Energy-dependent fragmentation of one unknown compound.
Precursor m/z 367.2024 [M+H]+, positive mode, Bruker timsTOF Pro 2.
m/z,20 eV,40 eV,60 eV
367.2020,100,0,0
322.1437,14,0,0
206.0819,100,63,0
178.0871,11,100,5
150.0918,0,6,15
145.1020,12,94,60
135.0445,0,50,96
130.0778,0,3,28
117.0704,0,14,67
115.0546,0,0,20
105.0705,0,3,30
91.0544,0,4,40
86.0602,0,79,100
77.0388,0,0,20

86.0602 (C4H8NO+) becomes the base peak at high energy, while 206.0819 (C11H12NO3+) holds that role at low energy.
1. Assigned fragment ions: 322.1437 C20H20NO3+, 206.0819 C11H12NO3+, 178.0871 C10H12NO2+, 150.0918 C9H12NO+, 145.1020 C11H13+, 135.0445 C8H7O2+, 130.0778 C10H10+, 117.0704 C9H9+
2. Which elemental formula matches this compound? C22H26N2O3
3. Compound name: 2-[(dimethylcarbamoyl)methoxy]-N-[(1,2,3,4-tetrahydronaphthalen-1-yl)methyl]benzamide
4. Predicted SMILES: CN(C)C(=O)COc1ccccc1C(=O)NCC1CCCc2ccccc21
